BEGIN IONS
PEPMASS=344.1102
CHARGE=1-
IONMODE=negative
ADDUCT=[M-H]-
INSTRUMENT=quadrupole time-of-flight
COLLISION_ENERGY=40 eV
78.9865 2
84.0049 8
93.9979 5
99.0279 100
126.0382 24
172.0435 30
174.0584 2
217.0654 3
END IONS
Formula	C14H23N3O3S2
Smiles	CC(C)c1ncsc1C(=O)NC1CCCC1CNS(C)(=O)=O
Name	N-[2-(methanesulfonamidomethyl)cyclopentyl]-4-(propan-2-yl)-1,3-thiazole-5-carboxamide
